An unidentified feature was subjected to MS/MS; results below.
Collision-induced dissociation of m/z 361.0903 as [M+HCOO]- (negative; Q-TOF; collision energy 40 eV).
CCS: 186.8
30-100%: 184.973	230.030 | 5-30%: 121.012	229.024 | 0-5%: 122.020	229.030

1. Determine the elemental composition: C13H20N2O3S2
2. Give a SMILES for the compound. CNC(=O)C(C)SCc1cccc(S(=O)(=O)N(C)C)c1
